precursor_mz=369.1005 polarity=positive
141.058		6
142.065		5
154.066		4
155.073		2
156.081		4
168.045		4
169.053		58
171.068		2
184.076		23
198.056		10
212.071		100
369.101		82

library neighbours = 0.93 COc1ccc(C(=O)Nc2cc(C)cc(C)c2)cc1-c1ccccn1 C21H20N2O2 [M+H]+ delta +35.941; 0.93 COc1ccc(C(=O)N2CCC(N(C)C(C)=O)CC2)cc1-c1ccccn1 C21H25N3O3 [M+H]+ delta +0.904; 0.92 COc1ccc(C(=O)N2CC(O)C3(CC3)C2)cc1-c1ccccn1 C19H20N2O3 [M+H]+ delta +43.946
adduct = [M+H]+
candidate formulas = C11H19ClFN6O3P (+0.9 ppm), C20H17ClN2O3 (+1.2 ppm), C10H23ClF2N4O2S2 (+3.6 ppm), C14H25Cl2F3OS (-6.3 ppm); 147 CHNOPSFCl formulas within 10 ppm
formula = C20H17ClN2O3
fragments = 212.071 C13H10NO2+; 198.056 C12H8NO2+; 184.076 C12H10NO+; 142.065 C10H8N+; 141.058 C10H7N+
smiles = c1cc(Cl)cc(NC(=O)c2ccc(OC)c(-c3ccccn3)c2)c1OC
instrument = Bruker timsTOF Pro 2
collision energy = stepped 20/40/60 eV
ccs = 195.5
